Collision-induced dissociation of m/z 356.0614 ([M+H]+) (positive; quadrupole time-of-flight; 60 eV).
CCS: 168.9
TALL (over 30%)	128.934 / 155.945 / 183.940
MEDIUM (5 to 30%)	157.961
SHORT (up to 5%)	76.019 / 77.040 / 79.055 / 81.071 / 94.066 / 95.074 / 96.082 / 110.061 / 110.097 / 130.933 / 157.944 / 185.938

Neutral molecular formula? C14H18BrN3O3
Top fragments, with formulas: 183.940 C6H3BrNO+, 157.961 C5H5BrN+, 155.945 C5H3BrN+, 110.097 C7H12N+
Putative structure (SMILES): CNC(=O)CC1(O)CCCN(C(=O)c2ccncc2Br)C1
